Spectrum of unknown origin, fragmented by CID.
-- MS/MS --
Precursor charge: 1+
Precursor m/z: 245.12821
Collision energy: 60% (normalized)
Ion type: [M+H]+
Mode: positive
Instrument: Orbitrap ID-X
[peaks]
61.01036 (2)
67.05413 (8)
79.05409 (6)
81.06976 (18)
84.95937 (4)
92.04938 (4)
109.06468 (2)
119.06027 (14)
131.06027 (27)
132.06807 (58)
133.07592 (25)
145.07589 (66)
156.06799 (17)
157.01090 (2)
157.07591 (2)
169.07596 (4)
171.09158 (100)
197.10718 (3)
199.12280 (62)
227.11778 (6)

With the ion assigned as [M+H]+, the free molecule has mass 245.12821 - 1.0073 = 244.1209.
Q: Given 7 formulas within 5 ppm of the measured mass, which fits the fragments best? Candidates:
C14H16N2O2 -1.0 ppm, 98%
C9H17ClN6 +2.5 ppm, 8%
C7H16N8S -3.8 ppm, 12%
The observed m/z 171.09158 matches C11H11N2+, which is contained in C14H16N2O2 and absent from C7H16N8S.
Scoring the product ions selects C14H16N2O2 (mass error -1.0 ppm, RDBE 8).
Peak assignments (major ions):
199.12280 C13H15N2+, loss of formic acid (or H2O + CO) (CH2O2)
171.09158 C11H11N2+, loss of C3H6O2
145.07589 C9H9N2+, loss of C5H8O2
133.07592 C8H9N2+, loss of C6H8O2
132.06807 C8H8N2+, loss of C6H9O2
131.06027 C8H7N2+, loss of C6H10O2
81.06976 C6H9+, loss of C8H8N2O2
The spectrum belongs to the C14H16N2O2 compound O=C(O)C1CCCCC1c1nc2ccccc2[nH]1.
